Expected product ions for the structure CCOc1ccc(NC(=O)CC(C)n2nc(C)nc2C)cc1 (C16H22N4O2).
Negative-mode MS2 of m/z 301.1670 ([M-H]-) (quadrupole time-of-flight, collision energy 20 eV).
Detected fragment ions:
96.0569 100 C4H6N3-
134.0247 9 C7H4NO2-
272.1287 73 C14H16N4O2-
301.1672 55 C16H21N4O2-
Collision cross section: 184.6
